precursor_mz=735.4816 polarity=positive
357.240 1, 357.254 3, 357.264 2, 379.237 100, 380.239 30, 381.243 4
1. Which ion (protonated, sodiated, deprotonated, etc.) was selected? [2M+Na]+
2. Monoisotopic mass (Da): 356.2464
3. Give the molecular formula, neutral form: C22H32N2O2
4. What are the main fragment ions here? 379.237 C22H32N2NaO2+
5. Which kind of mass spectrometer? Bruker timsTOF Pro 2
6. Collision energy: 20 eV
7. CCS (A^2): 275.8
